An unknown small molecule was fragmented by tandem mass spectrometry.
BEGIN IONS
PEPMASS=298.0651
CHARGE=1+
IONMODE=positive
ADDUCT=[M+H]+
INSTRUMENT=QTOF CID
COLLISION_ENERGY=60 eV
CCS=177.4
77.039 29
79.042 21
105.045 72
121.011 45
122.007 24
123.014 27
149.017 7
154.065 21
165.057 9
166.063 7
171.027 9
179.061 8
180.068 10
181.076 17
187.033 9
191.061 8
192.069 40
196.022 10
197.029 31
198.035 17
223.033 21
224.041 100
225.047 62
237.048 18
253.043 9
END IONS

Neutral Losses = CH3NO (formamide (or NH3 + CO)) to 253.043
Formula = C15H11N3O2S
Name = 2-hydroxy-5-[2-(pyridin-3-yl)-1,3-thiazol-4-yl]benzamide
Smiles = NC(=O)c1cc(-c2csc(-c3cccnc3)n2)ccc1O
